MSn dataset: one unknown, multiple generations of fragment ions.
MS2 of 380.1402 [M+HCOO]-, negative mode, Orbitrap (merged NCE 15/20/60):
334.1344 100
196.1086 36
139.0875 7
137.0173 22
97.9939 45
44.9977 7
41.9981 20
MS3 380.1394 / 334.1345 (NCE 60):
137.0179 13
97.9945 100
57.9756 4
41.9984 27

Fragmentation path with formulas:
C16H22N5O4S-, minus CH2O2 gives C15H20N5O2S-
1. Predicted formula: C15H21N5O2S
2. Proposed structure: CNC(=O)CN1CCC(NC(=O)c2sc3nccn3c2C)CC1
